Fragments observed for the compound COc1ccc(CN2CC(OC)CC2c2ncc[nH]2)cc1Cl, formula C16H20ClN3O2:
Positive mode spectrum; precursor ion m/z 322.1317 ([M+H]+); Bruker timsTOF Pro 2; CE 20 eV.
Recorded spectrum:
Big peaks: m/z 155.0265 [C8H8ClO+], 254.0951 [C13H17ClNO2+]
Mid-size peaks: m/z 222.0689 [C12H13ClNO+], 223.0646, 322.1324 [C16H21ClN3O2+]
Small peaks: m/z 69.0450 [C3H5N2+]
Ion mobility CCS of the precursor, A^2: 168.2
